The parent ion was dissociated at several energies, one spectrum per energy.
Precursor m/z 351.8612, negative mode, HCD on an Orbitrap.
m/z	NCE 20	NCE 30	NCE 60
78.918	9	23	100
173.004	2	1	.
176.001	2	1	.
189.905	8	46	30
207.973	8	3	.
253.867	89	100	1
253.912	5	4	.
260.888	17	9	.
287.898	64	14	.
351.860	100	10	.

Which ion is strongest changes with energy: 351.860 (C8H4BrClN3O2S2-) at the low end, 78.918 (Br-) at the high end.
Adduct: [M-H]-
Formula: C8H5BrClN3O2S2
Smiles: O=S(=O)(Nc1nccs1)c1cnc(Cl)c(Br)c1
